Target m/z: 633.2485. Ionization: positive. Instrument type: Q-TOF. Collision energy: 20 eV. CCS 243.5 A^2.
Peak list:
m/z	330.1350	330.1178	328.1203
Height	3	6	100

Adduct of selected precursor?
[2M+Na]+
Best-fit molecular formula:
C14H19N5OS
Which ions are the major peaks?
328.1203 C14H19N5NaOS+
